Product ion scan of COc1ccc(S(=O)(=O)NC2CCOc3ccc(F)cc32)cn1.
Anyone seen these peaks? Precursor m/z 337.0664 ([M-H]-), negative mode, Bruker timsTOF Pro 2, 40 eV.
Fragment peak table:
strong (>30%): 108.0448 [C6H6NO-] 172.0077 [C6H6NO3S-]
medium (5-30%): 76.0183 [C5H2N-] 136.0205 [C7H3FNO-]
weak (<5%): 111.0250 [C6H4FO-] 309.0348 [C13H10FN2O4S-]
